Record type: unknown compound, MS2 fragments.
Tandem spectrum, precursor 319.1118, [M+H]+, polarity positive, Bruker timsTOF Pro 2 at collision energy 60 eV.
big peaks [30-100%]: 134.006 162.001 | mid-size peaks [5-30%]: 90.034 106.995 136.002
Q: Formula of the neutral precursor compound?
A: C16H18N2O3S
Q: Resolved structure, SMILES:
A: COC(=O)C1(NC(=O)c2ccc3ncsc3c2)CCCCC1
